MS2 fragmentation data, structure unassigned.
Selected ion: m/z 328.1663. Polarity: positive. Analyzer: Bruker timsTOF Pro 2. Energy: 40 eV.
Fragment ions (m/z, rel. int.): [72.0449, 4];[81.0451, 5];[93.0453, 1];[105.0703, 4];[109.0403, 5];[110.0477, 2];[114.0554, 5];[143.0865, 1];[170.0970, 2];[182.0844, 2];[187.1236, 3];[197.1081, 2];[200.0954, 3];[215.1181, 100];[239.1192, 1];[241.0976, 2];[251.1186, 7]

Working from [M+H]+: M = 328.1663 - 1.0073 = 327.1590 Da.
The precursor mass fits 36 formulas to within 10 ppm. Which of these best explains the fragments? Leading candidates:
C18H21N3O3 +2.2 ppm, 100%
C12H22N7O2P +5.4 ppm, 100%
C11H18FN9O2 +7.0 ppm, 100%
Parsimony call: C18H21N3O3 (+2.2 ppm, RDBE 10) beats C12H22N7O2P, which covers the fragments equally but needs more heteroatom kinds.
Candidate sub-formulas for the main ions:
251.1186 C16H15N2O+, loss of C2H7NO2
215.1181 C13H15N2O+, loss of C5H7NO2
114.0554 C5H8NO2+, loss of C13H14N2O
109.0403 C5H5N2O+, loss of C13H17NO2
105.0703 C8H9+, loss of C10H13N3O3
81.0451 C4H5N2+, loss of C14H17NO3
72.0449 C3H6NO+, loss of C15H16N2O2
Substructure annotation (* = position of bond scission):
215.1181 *Nc1cccnc1Oc1cccc(C)c1C
114.0554 *C(=O)CCNC(C)=O
109.0403 *Nc1cccnc1O*
105.0703 *c1cccc(C)c1C
Output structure CC(=O)NCCC(=O)Nc1cccnc1Oc1cccc(C)c1C, formula C18H21N3O3.
